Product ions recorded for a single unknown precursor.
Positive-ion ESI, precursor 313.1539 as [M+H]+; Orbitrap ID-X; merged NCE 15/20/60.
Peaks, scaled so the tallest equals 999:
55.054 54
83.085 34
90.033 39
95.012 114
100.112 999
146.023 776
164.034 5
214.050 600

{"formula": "C18H20N2O3", "name": "N-{2-[(3-methylpiperidin-1-yl)carbonyl]phenyl}furan-2-carboxamide", "smiles": "CC1CCCN(C(=O)c2ccccc2NC(=O)c2ccco2)C1"}
